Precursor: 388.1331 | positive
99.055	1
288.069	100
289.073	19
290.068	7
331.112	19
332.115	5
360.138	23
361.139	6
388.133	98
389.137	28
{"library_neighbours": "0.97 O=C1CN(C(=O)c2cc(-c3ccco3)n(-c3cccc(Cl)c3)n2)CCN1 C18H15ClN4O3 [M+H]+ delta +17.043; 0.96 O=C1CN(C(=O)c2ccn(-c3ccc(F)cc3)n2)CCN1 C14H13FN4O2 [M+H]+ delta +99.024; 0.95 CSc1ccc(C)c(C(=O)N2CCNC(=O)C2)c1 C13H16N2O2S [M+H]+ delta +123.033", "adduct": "[M+H]+", "neutral_mass": "387.1253", "candidate_formulas": "C12H27ClN5O3PS (-0.6 ppm), C19H21N3O4S (+1.4 ppm), C12H23F5NO5P (+6.3 ppm); 124 CHNOPSFCl formulas within 10 ppm", "formula": "C19H21N3O4S", "fragments": "360.138 C18H22N3O3S+, 331.112 C17H19N2O3S+, 288.069 C15H14NO3S+", "smiles": "Cc1ccc(C)c(S(=O)(=O)Nc2ccc(C(=O)N3CCNC(=O)C3)cc2)c1", "name": "2,5-dimethyl-N-[4-(3-oxopiperazine-1-carbonyl)phenyl]benzene-1-sulfonamide", "instrument": "Bruker timsTOF Pro 2", "collision_energy": "20 eV", "ccs": "199.5"}
